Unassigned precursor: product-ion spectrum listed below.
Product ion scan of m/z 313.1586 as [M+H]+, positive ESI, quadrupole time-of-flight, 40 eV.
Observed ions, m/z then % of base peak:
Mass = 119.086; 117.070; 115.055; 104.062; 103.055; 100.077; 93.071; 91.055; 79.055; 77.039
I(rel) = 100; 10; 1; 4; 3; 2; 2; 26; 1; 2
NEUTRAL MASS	312.1508
PRECURSOR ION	C15H25N2O3S+
FRAGMENTS	119.086 C9H11+, 117.070 C9H9+, 104.062 C8H8+, 103.055 C8H7+, 91.055 C7H7+
DIAGNOSTIC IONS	91.055 = benzyl/tropylium
FORMULA	C15H24N2O3S
RDBE	5
GROUPS	tertiary amine, sulfonamide, benzene ring, morpholine
NAME	1-(4-ethylphenyl)-N-[(4-methylmorpholin-2-yl)methyl]methanesulfonamide
SMILES	CCc1ccc(CS(=O)(=O)NCC2CN(C)CCO2)cc1
